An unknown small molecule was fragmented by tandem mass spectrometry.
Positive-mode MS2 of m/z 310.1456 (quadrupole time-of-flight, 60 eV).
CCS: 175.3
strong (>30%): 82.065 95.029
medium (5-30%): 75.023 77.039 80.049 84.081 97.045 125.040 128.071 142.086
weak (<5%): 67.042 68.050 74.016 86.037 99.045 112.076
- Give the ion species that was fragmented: [M+H]+
- How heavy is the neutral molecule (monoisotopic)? 309.1376
- formula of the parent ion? C16H21FNO4+
- Write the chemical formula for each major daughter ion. 97.045 C6H6F+, 95.029 C6H4F+, 82.065 C5H8N+
- Peak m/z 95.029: C6H4F+
- Best-fit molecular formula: C16H20FNO4
- Present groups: ester; amide; benzene ring; piperidine; aryl fluoride
- Proposed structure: CCOC(=O)C1CCN(C(=O)COc2ccc(F)cc2)CC1
